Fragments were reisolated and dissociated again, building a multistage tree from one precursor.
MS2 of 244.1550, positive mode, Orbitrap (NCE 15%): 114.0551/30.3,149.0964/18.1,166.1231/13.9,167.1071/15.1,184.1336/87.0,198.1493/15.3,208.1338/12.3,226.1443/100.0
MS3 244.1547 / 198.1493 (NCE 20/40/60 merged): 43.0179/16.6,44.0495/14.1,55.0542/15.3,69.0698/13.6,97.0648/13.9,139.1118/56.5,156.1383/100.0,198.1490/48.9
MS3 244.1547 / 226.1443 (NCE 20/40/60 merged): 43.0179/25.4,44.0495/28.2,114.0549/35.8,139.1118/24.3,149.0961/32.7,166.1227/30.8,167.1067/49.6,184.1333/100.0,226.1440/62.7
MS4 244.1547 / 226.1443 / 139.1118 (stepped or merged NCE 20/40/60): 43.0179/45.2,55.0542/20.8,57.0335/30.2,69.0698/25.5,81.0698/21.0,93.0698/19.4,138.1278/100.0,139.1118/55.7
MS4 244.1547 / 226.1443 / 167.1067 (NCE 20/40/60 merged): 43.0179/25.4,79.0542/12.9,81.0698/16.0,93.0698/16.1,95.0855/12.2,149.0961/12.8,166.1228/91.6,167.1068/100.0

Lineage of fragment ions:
C12H22NO4+, minus CH2O2 gives C11H20NO2+
C12H22NO4+, minus H2O gives C12H20NO3+, minus C3H5NO2 gives C9H15O+
C12H22NO4+, minus H2O gives C12H20NO3+, minus C2H5NO gives C10H15O2+
Precursor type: [M+H]+
What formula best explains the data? C12H21NO4
Identify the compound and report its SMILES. CC(=O)NC(C)C(=O)CCCCC(C)C(=O)O
Record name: 8-acetamido-2-methyl-7-oxononanoic acid
